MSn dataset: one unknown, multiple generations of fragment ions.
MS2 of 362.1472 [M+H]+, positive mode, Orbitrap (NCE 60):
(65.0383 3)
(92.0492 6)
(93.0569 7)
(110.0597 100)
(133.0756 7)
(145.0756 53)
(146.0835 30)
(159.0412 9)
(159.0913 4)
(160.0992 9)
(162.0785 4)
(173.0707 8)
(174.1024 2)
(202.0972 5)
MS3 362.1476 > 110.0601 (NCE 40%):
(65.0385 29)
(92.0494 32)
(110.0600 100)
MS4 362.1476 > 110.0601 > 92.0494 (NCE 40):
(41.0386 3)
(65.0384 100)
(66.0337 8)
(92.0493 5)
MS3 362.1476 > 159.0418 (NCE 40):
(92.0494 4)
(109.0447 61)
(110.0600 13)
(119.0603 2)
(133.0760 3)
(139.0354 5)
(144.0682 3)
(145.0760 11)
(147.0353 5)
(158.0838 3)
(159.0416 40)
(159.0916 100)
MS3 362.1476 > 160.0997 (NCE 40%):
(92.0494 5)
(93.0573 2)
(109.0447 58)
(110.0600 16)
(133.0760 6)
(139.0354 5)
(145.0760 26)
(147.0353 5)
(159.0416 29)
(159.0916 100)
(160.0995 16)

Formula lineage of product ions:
C19H19F3N3O+ -(C11H13N3O)-> C8H6F3+
Formula	C19H18F3N3O
Smiles	Cc1ccn2c(C(=O)N(C)Cc3cccc(C(F)(F)F)c3)c(C)nc2c1
